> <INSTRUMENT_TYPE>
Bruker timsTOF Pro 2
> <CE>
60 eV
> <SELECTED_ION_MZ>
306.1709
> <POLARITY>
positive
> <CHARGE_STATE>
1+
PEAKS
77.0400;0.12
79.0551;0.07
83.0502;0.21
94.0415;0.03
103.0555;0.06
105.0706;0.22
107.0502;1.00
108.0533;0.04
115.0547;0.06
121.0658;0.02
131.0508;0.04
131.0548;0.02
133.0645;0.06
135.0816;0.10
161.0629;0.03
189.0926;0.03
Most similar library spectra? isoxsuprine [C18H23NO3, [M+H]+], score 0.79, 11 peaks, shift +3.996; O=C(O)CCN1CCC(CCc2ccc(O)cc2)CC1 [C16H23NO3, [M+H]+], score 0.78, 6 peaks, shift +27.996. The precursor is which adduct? [M+H]+. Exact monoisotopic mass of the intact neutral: 305.1627. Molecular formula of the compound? C17H23NO4. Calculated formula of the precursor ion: C17H24NO4+. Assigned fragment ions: 107.0502 C7H7O+, 105.0706 C8H9+, 83.0502 C5H7O+. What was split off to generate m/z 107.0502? C10H17NO3. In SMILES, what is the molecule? CCOc1ccc(CC(CNC(=O)C2CC2C)C(=O)O)cc1. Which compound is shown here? 2-[(4-ethoxyphenyl)methyl]-3-[(2-methylcyclopropyl)formamido]propanoic acid.
